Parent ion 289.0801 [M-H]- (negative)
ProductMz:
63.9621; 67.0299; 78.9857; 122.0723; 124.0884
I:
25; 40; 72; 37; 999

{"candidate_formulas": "C10H18N4O2S2 (+0.9 ppm), C7H14ClF3N6O (+1.4 ppm), C10H15FN4O3S (+8.6 ppm); 45 CHNOPSFCl formulas within 10 ppm", "formula": "C10H18N4O2S2", "fragments": "78.9857 CH3O2S-", "rdbe": "4", "groups": "sulfonamide, piperidine", "smiles": "CCc1nsc(NC2CCN(S(C)(=O)=O)CC2)n1", "instrument": "Bruker timsTOF Pro 2", "collision_energy": "60 eV", "ccs": "168.5"}
